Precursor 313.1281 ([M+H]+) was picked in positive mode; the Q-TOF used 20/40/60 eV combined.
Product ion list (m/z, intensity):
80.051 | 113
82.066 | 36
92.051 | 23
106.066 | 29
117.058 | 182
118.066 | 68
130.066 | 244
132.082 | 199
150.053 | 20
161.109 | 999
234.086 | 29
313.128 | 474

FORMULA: C14H15F3N4O
NAME: 3-(1-{[3-(2,2,2-trifluoroethyl)-1,2,4-oxadiazol-5-yl]methyl}pyrrolidin-2-yl)pyridine
SMILES: FC(F)(F)Cc1noc(CN2CCCC2c2cccnc2)n1
